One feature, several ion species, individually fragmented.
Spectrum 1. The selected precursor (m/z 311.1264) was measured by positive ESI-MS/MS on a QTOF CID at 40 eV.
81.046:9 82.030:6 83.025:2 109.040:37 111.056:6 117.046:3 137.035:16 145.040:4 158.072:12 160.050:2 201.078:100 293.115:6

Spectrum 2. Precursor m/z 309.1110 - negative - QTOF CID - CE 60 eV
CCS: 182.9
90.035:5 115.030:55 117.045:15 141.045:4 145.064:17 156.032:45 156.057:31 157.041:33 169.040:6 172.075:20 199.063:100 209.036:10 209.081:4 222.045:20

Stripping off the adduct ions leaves 310.1191 from 311.1264 as [M+H]+, 310.1183 from 309.1110 as [M-H]-.
1. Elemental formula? C15H14N6O2
2. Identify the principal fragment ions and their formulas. from the [M+H]+ precursor, 201.078 C10H9N4O+, 158.072 C9H8N3+, 137.035 C6H5N2O2+, 109.040 C5H5N2O+, 81.046 C4H5N2+
3. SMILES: c1c(NC(=O)c2ccc(OC)nn2)cccc1-c1n[nH]c(C)n1
